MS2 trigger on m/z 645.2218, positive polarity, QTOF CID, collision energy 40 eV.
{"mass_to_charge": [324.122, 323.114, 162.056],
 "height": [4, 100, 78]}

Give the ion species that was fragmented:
[2M+H]+
Chemical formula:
C17H14N4O3
Which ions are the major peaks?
323.114 C17H15N4O3+, 162.056 C9H8NO2+
Count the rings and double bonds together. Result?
13
Identify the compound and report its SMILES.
Cc1oc(-c2ccco2)nc1COc1cccc(-n2cncn2)c1
